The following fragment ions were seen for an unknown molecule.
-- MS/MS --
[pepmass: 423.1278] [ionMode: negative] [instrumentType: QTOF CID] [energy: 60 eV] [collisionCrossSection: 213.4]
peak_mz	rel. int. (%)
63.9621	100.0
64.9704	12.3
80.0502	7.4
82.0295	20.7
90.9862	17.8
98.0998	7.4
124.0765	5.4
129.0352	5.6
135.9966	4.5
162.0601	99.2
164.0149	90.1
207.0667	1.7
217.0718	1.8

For [M-H]- the neutral molecule weighs 423.1278 + 1.0073 = 424.1351.
231 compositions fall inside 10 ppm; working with C19H25ClN4O3S (+3.5 ppm; RDBE 9).
Diagnostic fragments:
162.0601 C6H12NO2S-, loss of C13H12ClN3O
90.9862 C2H3O2S-, loss of C17H21ClN4O
82.0295 C4H4NO-, loss of C15H20ClN3O2S
64.9704 HO2S-, loss of C19H23ClN4O
63.9621 O2S-, loss of C19H24ClN4O
Fragment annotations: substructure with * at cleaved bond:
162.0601 *N1CCS(=O)(=O)CC(C)C1
Note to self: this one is CC1CN(C(=O)Nc2cnn(-c3ccc(Cl)cc3)c2C(C)C)CCS(=O)(=O)C1, C19H25ClN4O3S.
Because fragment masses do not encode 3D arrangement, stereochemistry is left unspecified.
